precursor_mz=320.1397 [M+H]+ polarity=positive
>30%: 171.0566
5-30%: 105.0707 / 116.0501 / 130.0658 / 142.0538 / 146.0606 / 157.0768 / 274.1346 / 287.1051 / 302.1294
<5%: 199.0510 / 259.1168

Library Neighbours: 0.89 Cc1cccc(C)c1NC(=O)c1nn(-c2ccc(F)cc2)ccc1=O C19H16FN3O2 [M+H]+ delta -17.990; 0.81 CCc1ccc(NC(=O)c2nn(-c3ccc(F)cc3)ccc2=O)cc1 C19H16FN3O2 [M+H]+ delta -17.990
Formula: C19H17N3O2
Fragments: 302.1294 C19H16N3O+; 171.0566 C10H7N2O+; 116.0501 C8H6N+
Groups: amide; benzene ring
Smiles: c1cc(C)c(NC(=O)c2nn(-c3ccccc3)ccc2=O)cc1C
Name: N-(2,5-dimethylphenyl)-4-oxo-1-phenyl-1,4-dihydropyridazine-3-carboxamide
Instrument: Bruker timsTOF Pro 2
Collision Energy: 40 eV
Ccs: 179.1
